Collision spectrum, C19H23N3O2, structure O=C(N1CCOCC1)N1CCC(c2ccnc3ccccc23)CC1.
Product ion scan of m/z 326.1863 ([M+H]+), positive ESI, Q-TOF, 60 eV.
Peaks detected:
30-100%	170.0972 [C12H12N+] 168.0813 [C12H10N+] 154.0658 [C11H8N+] 182.0970 [C13H12N+] 167.0736 [C12H9N+] 130.0656 [C9H8N+] 155.0723 [C11H9N+]
5-30%	180.0812 [C13H10N+]
Ion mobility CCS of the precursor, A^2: 183.6
